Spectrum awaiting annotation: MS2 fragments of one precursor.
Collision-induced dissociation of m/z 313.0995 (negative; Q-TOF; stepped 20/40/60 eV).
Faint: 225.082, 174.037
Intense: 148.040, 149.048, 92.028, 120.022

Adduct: [M-H]-
Precursor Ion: C17H14FN2O3-
Fragments: 225.082 C14H10FN2-, 149.048 C8H7NO2-, 148.040 C8H6NO2-, 120.022 C7H4O2-
Formula: C17H15FN2O3
Rdbe: 11
Smiles: N#Cc1cc(F)ccc1COc1ccc(C(=O)NCCO)cc1
